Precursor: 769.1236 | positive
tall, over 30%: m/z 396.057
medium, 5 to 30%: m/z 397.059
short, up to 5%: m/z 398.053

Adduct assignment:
[2M+Na]+
Give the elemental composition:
C16H15N5O2S2
Instrument:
Bruker timsTOF Pro 2
Collision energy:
20/40/60 eV combined
Collision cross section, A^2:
265.0
